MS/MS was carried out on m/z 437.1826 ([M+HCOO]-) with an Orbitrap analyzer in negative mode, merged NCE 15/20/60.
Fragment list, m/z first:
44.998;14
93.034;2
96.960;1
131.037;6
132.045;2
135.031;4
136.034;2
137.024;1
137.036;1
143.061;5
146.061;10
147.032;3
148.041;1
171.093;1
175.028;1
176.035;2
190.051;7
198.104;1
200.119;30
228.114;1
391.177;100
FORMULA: C22H24N4O3
GROUPS: amide; methoxy; benzene ring; pyridine; piperidine
SMILES: COc1cccc(C(=O)NCC(=O)N2CCC(c3c[nH]c4ncccc34)CC2)c1
